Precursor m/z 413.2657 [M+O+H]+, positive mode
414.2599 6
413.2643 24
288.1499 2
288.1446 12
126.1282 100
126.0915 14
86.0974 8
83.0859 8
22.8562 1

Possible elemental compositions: C22H32N6O (-0.6 ppm), C25H36N2S (+9.1 ppm), C17H32N8O3 (+9.5 ppm); 39 CHNOPSFCl formulas within 10 ppm. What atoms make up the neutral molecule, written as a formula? C22H32N6O. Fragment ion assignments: 126.1282 C8H16N+; 126.0915 C7H12NO+; 86.0974 C5H12N+. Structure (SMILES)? Cc1ccc(-n2cnnc2)c(C(=O)N2CCN(CCN3C(C)CCC3C)CC2)c1. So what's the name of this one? 1-[2-(2,5-dimethylpyrrolidin-1-yl)ethyl]-4-[5-methyl-2-(4H-1,2,4-triazol-4-yl)benzoyl]piperazine. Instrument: Bruker timsTOF Pro 2. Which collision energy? stepped 20/40/60 eV. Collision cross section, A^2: 200.5.
